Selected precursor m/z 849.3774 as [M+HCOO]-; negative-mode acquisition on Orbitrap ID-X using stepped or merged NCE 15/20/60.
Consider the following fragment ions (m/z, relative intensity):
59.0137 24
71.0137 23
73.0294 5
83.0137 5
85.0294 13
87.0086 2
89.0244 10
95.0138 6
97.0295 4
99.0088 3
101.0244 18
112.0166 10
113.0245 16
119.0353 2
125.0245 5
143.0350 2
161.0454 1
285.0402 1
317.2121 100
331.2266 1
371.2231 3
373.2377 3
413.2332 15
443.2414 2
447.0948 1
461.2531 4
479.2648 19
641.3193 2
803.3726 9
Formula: C38H60O18. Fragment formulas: 479.2648 C26H39O8-, 317.2121 C20H29O3-, 101.0244 C4H5O3-, 71.0137 C3H3O2-, 59.0137 C2H3O2-. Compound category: Lipids and lipid-like molecules > Prenol lipids. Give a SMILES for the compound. C=C1CC23CCC4C(C)(C(=O)O)CCCC4(C)C2CCC1(OC1OC(CO)C(O)C(OC2OC(CO)C(O)C(O)C2O)C1OC1OC(CO)C(O)C(O)C1O)C3. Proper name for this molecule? Rebaudioside B. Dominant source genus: Stevia.
